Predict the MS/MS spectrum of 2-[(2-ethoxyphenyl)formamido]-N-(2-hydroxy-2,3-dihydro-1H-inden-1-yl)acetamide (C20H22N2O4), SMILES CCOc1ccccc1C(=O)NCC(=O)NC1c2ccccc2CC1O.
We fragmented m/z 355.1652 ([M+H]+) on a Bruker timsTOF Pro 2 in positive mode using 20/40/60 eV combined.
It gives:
{65.0395, 2%}
{77.0395, 6%}
{91.0547, 6%}
{93.0343, 11%}
{93.0704, 4%}
{103.0551, 9%}
{105.0705, 4%}
{121.0289, 64%}
{121.0655, 60%}
{131.0494, 14%}
{132.0807, 2%}
{133.0653, 19%}
{149.0600, 100%}
{150.0925, 4%}
{178.0875, 5%}
{205.0973, 8%}
{206.0817, 28%}
{337.1559, 60%}
